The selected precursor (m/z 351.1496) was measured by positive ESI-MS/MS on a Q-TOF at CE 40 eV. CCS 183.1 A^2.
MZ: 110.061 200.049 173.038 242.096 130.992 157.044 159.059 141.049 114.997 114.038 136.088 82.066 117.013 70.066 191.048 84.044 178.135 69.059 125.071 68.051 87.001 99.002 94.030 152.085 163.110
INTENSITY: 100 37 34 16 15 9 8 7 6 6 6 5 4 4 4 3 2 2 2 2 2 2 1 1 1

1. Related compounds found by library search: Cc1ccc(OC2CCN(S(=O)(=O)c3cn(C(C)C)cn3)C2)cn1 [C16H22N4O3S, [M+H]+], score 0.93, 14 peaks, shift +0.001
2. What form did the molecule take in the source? [M+H]+
3. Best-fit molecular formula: C16H22N4O3S
4. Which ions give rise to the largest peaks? 242.096 C10H16N3O2S+, 200.049 C7H10N3O2S+, 157.044 C6H9N2OS+, 130.992 C3H3N2O2S+, 110.061 C6H8NO+
5. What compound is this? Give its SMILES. Cc1ncccc1OC1CCN(S(=O)(=O)c2cn(C(C)C)cn2)C1
